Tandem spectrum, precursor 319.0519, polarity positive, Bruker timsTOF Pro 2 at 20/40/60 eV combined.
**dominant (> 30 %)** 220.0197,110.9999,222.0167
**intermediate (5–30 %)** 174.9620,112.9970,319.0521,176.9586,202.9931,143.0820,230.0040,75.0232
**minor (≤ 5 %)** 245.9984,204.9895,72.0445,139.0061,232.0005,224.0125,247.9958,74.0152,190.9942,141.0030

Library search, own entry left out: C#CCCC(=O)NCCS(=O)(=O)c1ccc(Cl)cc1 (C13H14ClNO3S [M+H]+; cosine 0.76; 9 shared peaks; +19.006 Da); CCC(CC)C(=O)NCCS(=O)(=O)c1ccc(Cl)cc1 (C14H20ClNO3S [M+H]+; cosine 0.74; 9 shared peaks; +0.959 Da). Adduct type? [M+H]+. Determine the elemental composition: C12H15ClN2O4S. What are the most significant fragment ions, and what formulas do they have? 220.0197 C8H11ClNO2S+; 202.9931 C8H8ClO2S+; 174.9620 C6H4ClO2S+; 143.0820 C6H11N2O2+; 110.9999 C6H4Cl+. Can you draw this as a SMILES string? CCNC(=O)C(=O)NCCS(=O)(=O)c1ccc(Cl)cc1.
